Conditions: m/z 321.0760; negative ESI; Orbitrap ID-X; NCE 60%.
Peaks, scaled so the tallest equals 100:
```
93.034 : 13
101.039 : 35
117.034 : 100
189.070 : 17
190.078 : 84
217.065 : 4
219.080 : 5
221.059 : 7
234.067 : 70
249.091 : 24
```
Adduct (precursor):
[M-H]-
What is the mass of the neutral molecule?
322.0841
For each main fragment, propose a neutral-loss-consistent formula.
249.091 C17H13O2-; 234.067 C16H10O2-; 219.080 C16H11O-; 217.065 C16H9O-; 190.078 C15H10-; 189.070 C15H9-; 117.034 C8H5O-; 101.039 C8H5-
Which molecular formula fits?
C19H14O5
Double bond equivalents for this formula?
13
What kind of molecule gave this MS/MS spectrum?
Organoheterocyclic compounds > Dihydrofurans
Classify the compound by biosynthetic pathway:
Shikimates and Phenylpropanoids; Diazotetronic acids and derivatives
Contained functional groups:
ester; lactone; methoxy; benzene ring
Annotated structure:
COC(=O)C(=C1OC(=O)C(c2ccccc2)=C1O)c1ccccc1
Title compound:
vulpinic acid
